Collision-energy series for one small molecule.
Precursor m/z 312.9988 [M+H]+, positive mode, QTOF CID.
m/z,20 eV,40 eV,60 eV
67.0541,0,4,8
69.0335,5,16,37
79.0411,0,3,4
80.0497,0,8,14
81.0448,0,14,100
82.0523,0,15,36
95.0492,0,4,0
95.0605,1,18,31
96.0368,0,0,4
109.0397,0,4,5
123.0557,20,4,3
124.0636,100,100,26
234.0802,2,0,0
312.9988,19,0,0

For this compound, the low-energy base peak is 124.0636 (C6H8N2O+) and the high-energy base peak is 81.0448 (C4H5N2+).
FORMULA: C12H10BrFN2O2
SMILES: Fc1cc(Br)ccc1OCc1nnc(C2CC2)o1
